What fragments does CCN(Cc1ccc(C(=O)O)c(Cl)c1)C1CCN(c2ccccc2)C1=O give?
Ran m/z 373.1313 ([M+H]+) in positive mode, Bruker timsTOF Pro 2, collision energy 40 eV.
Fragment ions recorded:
> 106.0662 23
> 141.0108 65
> 161.0840 7
> 169.0059 100
> 203.1190 8
> 240.0791 15
> 256.0535 9
> 274.0637 47
